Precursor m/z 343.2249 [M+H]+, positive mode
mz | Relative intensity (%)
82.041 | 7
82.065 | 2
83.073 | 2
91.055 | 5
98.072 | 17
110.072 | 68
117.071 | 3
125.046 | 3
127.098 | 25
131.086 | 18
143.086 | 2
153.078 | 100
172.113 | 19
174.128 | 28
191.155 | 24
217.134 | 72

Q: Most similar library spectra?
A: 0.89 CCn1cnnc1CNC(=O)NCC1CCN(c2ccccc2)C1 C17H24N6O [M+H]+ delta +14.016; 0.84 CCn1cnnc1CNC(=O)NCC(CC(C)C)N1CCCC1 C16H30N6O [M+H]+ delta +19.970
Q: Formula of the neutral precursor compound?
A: C18H26N6O
Q: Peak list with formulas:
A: 217.134 C13H17N2O+, 191.155 C12H19N2+, 174.128 C12H16N+, 172.113 C12H14N+, 153.078 C6H9N4O+, 131.086 C10H11+, 127.098 C5H11N4+, 110.072 C5H8N3+
Q: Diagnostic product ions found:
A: 91.055 = benzyl/tropylium
Q: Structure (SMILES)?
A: CCn1cnnc1CNC(=O)NCC1CN(C)CC1c1ccccc1
Q: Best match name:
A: rac-3-[(4-ethyl-4H-1,2,4-triazol-3-yl)methyl]-1-{[(3R,4R)-1-methyl-4-phenylpyrrolidin-3-yl]methyl}urea
Q: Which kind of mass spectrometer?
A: Bruker timsTOF Pro 2
Q: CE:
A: 40 eV
Q: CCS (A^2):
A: 181.7
